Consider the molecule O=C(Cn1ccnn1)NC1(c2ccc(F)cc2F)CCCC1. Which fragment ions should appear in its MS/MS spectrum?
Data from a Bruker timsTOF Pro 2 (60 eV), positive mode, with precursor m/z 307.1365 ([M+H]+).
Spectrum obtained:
ProductMz, intensity %
127.0357, 100
70.0404, 24
82.0406, 7
101.0202, 2
164.0444, 2
CCS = 175.0
